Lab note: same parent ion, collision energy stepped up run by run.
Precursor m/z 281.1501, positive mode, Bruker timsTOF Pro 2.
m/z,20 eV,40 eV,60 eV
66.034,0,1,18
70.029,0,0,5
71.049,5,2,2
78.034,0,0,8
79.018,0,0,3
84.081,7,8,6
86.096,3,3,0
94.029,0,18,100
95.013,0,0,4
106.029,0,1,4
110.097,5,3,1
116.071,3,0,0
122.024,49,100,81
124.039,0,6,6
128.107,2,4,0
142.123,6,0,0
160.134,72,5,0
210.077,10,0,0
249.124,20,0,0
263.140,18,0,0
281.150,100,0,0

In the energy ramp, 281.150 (C14H21N2O4+) starts as the base peak and 94.029 (C5H4NO+) ends as it.
PRECURSOR_TYPE:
[M+H]+
For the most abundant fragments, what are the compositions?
263.140 C14H19N2O3+; 249.124 C13H17N2O3+; 210.077 C10H12NO4+; 160.134 C8H18NO2+; 122.024 C6H4NO2+; 94.029 C5H4NO+; 66.034 C4H4N+
Which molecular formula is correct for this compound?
C14H20N2O4
Inferred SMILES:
COCC1CN(C(=O)c2ccc(O)nc2)CC(C)(C)O1
